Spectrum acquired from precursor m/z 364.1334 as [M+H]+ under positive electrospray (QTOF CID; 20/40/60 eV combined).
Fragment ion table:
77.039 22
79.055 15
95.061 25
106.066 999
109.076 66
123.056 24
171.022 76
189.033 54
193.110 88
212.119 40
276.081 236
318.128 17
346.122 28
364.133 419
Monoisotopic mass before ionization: 363.1253. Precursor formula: C17H22N3O4S+. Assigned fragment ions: 276.081 C13H14N3O2S+, 193.110 C11H15NO2+, 171.022 C6H7N2O2S+, 109.076 C6H9N2+, 106.066 C7H8N+. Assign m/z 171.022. C6H7N2O2S+. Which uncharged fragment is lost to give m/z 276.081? C4H8O2. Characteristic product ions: 77.039 = phenyl. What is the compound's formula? C17H21N3O4S. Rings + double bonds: 9. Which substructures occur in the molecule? carboxylic acid, aniline nitrogen, sulfonamide, benzene ring, imidazole. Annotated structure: CCC(Cc1ccc(NS(=O)(=O)c2cnc3n2CCC3)cc1)C(=O)O.
